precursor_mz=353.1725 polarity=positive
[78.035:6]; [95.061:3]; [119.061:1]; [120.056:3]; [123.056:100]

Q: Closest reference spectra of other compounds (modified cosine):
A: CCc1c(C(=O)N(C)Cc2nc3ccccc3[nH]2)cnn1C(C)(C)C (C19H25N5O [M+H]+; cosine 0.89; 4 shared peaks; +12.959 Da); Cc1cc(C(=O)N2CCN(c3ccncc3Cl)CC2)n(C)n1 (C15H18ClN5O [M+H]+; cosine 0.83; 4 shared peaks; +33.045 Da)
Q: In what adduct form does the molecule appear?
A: [M+H]+
Q: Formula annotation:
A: C18H20N6O2
Q: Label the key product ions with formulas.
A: 123.056 C6H7N2O+, 120.056 C6H6N3+, 78.035 C5H4N+
Q: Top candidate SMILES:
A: Cc1cnn(C)c1C(=O)N1CCC(c2nc(-c3ccccn3)no2)CC1
Q: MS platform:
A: Bruker timsTOF Pro 2
Q: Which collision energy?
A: 60 eV
Q: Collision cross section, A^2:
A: 176.7
